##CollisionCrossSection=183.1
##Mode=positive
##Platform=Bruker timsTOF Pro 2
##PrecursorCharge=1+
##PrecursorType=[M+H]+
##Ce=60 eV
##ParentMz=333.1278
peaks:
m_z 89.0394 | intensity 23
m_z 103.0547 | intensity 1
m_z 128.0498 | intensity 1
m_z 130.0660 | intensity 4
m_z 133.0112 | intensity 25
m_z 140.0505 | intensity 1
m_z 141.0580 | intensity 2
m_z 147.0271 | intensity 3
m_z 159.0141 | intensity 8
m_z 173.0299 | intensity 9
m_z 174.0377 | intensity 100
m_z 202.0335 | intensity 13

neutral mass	332.1195
precursor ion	C17H21N2O3S+
fragments	202.0335 C11H8NOS+; 174.0377 C10H8NS+; 173.0299 C10H7NS+; 159.0141 C9H5NS+; 89.0394 C7H5+
formula	C17H20N2O3S
rdbe	9
groups	amide, alcohol, benzene ring, pyrrolidine, thiazole
smiles	Cc1nc(-c2ccc(C(=O)N3CC(O)CC3(C)CO)cc2)cs1
